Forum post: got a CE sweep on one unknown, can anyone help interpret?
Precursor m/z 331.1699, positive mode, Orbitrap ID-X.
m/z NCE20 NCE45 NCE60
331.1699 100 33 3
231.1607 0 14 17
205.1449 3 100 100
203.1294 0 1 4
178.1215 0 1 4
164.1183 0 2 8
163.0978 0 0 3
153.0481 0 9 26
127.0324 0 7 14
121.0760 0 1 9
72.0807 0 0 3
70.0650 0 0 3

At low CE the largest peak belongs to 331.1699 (C16H23N6S+); by high CE, 205.1449 (C11H17N4+) is largest.
{"adduct": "[M+H]+", "formula": "C16H22N6S", "smiles": "C1CN(c2nccs2)CCN1c1cc(N2CCCC2)nc(C)n1"}
